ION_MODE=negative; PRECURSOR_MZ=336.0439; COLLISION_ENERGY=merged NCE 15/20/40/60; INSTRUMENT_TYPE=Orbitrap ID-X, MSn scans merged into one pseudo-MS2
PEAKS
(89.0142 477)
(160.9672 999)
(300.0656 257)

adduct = [M+Cl]-
neutral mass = 301.0749
formula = C13H17Cl2N3O
fragments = 160.9672 C5H3Cl2N2-, 89.0142 C5HN2-
groups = urea; pyridine; aryl chloride
smiles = O=C(Nc1cc(Cl)nc(Cl)c1)NC1CCCCCC1
